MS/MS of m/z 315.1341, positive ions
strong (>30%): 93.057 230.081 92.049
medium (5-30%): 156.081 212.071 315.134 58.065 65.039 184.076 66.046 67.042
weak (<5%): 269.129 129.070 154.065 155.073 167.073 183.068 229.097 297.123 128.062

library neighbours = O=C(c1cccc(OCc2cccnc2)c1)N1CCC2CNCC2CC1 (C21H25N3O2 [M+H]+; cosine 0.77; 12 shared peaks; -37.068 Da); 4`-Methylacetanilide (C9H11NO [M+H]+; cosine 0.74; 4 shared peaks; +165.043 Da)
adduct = [M+H]+
formula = C17H18N2O4
groups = carboxylic acid; amide; benzene ring; pyridine
smiles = CC(C)(NC(=O)c1cccc(OCc2cccnc2)c1)C(=O)O
instrument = Orbitrap ID-X, MSn scans merged into one pseudo-MS2
collision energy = NCE 20/30/40/60 merged
